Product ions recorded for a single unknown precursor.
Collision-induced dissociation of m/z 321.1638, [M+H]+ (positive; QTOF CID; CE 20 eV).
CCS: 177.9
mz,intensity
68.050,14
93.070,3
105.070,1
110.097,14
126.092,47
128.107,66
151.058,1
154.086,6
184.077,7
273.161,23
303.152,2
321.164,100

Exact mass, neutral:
320.1558
Elemental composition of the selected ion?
C17H25N2O2S+
Base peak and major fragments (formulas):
273.161 C16H21N2O2+; 184.077 C12H10NO+; 154.086 C8H12NO2+; 128.107 C7H14NO+; 126.092 C7H12NO+; 110.097 C7H12N+; 68.050 C4H6N+
What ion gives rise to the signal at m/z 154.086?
C8H12NO2+
From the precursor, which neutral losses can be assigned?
CH4S (methanethiol) to 273.161
Which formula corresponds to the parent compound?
C17H24N2O2S
Unsaturation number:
7
Present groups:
alcohol, urea, thioether, benzene ring, piperidine, pyrrolidine
Structure, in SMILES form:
c1c(CNC(=O)N2C3CCC2CC(O)C3)cccc1CSC
